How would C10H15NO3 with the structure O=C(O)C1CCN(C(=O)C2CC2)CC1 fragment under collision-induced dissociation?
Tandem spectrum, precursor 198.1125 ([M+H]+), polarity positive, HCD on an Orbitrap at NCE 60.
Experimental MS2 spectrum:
41.038 = 0.59 C3H5+
55.054 = 0.18 C4H7+
56.049 = 0.31 C3H6N+
67.054 = 0.62 C5H7+
69.033 = 1.00 C4H5O+
84.080 = 0.87 C5H10N+
112.075 = 0.49 C6H10NO+
130.086 = 0.13 C6H12NO2+
